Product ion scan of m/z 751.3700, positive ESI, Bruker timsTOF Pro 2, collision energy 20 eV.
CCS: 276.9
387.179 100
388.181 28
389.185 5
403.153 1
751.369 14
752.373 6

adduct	[2M+Na]+
formula	C21H24N4O2
